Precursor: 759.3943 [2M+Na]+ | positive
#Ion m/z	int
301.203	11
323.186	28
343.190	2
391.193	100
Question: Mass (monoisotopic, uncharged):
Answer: 368.2024
Question: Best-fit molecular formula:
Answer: C18H26F2N4O2
Question: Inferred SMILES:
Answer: O=C(C1CCC(OC(F)F)CC1)N1CCC(c2nncn2C2CC2)CC1
Question: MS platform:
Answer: Bruker timsTOF Pro 2
Question: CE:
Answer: 20/40/60 eV combined
Question: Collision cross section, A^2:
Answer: 265.3
